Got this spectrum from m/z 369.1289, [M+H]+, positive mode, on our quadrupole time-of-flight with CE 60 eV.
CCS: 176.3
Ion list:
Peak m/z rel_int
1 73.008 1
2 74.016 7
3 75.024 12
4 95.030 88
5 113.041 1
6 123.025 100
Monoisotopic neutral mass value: 368.1206
Precursor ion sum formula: C17H22FN2O4S+
Formula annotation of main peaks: 123.025 C7H4FO+, 95.030 C6H4F+
m/z 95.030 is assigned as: C6H4F+
Precursor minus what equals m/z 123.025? C10H18N2O3S
Give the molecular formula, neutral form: C17H21FN2O4S
What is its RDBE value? 8
Substructures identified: amide; benzene ring; aryl fluoride
Structural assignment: O=C(c1ccc(F)cc1)N1CCCN(C(=O)C2CCCS2(=O)=O)CC1
